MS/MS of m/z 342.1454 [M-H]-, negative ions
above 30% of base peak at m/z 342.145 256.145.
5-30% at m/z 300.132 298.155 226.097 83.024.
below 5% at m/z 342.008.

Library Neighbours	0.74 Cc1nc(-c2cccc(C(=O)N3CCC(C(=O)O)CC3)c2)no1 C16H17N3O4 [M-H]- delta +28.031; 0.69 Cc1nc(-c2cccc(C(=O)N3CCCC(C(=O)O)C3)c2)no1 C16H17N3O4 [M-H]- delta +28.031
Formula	C18H21N3O4
Smiles	Cc1nc(-c2cccc(C(=O)N3CCCCC3CCC(=O)O)c2)no1
Instrument	Bruker timsTOF Pro 2
Collision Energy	20/40/60 eV combined
Ccs	193.9
